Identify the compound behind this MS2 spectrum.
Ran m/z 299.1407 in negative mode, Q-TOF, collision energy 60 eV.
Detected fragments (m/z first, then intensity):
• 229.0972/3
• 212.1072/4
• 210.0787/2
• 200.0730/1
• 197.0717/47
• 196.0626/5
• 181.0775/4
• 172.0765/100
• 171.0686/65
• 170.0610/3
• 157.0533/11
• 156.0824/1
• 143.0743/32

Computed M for [M-H]-: 299.1407 + 1.0073 = 300.1480
We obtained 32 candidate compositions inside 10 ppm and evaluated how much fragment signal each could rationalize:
C17H20N2O3 +1.9 ppm, 100%
C11H21N6O2P +5.4 ppm, 96%
C15H17FN6 -6.3 ppm, 94%
C10H17FN8O2 +7.1 ppm, 98%
Result: C17H20N2O3 (+1.9 ppm, RDBE 9). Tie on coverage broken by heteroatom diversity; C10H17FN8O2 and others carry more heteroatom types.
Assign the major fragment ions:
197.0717 C12H9N2O-, loss of C5H10O2
172.0765 C11H10NO-, loss of C6H9NO2
171.0686 C11H9NO-, loss of C6H10NO2
157.0533 C10H7NO-, loss of C7H12NO2
143.0743 C10H9N-, loss of C7H10NO3
Structural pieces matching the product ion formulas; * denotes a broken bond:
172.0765 *c1cnc2c(C)cc(C)cc2c1O
171.0686 *c1cnc2c(C)cc(C)cc2c1O
Structure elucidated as Cc1cc(C)c2ncc(C(=O)N(C)C3CCOC3)c(O)c2c1; its formula is C17H20N2O3.
Record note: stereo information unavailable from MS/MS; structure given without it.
